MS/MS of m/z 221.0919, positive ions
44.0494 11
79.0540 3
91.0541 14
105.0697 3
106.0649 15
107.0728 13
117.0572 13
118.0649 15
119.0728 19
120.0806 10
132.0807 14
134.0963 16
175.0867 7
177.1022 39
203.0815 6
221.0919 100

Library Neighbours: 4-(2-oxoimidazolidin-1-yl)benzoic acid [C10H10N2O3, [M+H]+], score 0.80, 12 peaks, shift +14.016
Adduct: [M+H]+
Formula: C11H12N2O3
Neutral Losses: CO2 (carbon dioxide) to 177.1022
Smiles: Cc1cc(C(=O)O)ccc1N1CCNC1=O
Instrument: Orbitrap ID-X, MSn scans merged into one pseudo-MS2
Collision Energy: NCE 20/40/45/60 merged
